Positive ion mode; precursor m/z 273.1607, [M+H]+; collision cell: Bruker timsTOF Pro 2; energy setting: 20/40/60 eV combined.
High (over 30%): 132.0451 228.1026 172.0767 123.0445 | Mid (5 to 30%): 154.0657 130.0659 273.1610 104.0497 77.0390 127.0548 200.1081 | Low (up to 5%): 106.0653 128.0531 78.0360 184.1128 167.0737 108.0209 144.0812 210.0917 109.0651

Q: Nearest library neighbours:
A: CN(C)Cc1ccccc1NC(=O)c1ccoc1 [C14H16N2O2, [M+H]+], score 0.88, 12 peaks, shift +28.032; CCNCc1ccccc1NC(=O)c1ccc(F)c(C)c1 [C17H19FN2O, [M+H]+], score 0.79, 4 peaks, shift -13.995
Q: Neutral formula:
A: C16H20N2O2
Q: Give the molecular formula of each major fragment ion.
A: 228.1026 C14H14NO2+, 172.0767 C11H10NO+, 154.0657 C11H8N+, 132.0451 C8H6NO+, 130.0659 C9H8N+, 123.0445 C7H7O2+, 104.0497 C7H6N+, 77.0390 C6H5+
Q: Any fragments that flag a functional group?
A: 77.0390 = phenyl
Q: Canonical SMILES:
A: CCNCc1ccccc1NC(=O)c1ccc(CC)o1
